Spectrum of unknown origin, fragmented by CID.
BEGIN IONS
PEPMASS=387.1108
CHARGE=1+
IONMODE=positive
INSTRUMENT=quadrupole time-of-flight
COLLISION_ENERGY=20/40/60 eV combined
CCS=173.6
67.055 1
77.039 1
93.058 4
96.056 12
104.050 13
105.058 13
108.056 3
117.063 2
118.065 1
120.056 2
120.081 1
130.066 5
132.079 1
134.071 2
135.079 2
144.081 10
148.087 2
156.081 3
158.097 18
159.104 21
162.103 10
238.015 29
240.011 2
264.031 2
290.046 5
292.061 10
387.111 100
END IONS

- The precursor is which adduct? [M+H]+
- Molecular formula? C16H17F3N4O2S
- 2D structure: O=S(=O)(c1ccccc1N1CCC(Nc2cccnn2)CC1)C(F)(F)F
